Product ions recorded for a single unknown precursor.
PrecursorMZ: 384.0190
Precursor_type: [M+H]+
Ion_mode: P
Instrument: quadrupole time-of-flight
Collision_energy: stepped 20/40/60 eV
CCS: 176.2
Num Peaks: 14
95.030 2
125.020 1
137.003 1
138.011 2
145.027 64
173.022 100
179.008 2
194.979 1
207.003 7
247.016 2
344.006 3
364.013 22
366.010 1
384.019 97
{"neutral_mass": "383.0107", "fragments": "364.013 C16H9ClF2N3OS+, 173.022 C8H4F3O+, 145.027 C7H4F3+", "formula": "C16H9ClF3N3OS", "rdbe": "12", "smiles": "c1cccc(C(=O)Nc2nc(-c3ccccc3Cl)ns2)c1C(F)(F)F"}
